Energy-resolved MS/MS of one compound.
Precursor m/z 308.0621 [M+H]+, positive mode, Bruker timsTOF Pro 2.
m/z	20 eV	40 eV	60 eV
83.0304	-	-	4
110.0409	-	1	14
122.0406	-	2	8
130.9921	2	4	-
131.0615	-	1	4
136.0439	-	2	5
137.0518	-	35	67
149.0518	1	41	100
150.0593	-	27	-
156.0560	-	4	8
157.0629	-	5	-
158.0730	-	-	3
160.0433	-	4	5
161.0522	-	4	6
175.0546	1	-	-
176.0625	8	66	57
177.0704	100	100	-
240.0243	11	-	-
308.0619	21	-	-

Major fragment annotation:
240.0243 C9H7FN3O2S+; 176.0625 C9H7FN3+; 110.0409 C6H5FN+
What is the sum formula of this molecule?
C12H10FN5O2S
Give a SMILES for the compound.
O=S(=O)(Nc1cc(F)ccc1-n1cccn1)c1cn[nH]c1
